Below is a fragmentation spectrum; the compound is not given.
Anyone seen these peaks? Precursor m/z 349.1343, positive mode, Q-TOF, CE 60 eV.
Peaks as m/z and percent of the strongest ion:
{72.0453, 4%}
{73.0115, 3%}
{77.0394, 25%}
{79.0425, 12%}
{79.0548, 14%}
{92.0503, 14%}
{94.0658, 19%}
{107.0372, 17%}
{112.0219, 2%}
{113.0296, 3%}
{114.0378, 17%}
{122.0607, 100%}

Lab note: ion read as [M+H]+, so M = 349.1343 - 1.0073 = 348.1270 Da.
Elemental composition C16H20N4O3S (+4.1 ppm, RDBE 9), picked from 84 formulas within 10 ppm.
So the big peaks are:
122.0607 C7H8NO+, loss of C9H13N3O2S
114.0378 C5H8NS+, loss of C11H13N3O3
94.0658 C6H8N+, loss of C10H13N3O3S
92.0503 C6H6N+, loss of C10H15N3O3S
79.0425 C5H5N+, loss of C11H16N3O3S
77.0394 C6H5+, loss of C10H16N4O3S
72.0453 C3H6NO+, loss of C13H15N3O2S
Explained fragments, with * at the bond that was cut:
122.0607 *Cc1cccc(OC)n1
114.0378 *C(*)c1nc(C)cs1
94.0658 *Cc1cccc(*)n1
92.0503 *Cc1cccc(*)n1
Record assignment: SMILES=COc1cccc(CNC(=O)N2CCOC(c3nc(C)cs3)C2)n1; formula=C16H20N4O3S
